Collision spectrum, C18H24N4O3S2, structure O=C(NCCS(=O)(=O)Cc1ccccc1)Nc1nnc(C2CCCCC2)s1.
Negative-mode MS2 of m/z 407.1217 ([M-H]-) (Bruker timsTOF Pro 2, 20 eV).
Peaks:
{155.017, 16} <C7H7O2S->
{182.076, 100} <C8H12N3S->
{224.039, 84} <C10H10NO3S->
{225.081, 4} <C9H13N4OS->
{407.121, 23} <C18H23N4O3S2->
CCS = 208.1
